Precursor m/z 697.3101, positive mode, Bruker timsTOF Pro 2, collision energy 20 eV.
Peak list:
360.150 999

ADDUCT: [2M+Na]+
FORMULA: C17H21F2N3O2
PRECURSOR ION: C34H42F4N6NaO4+
RDBE: 8
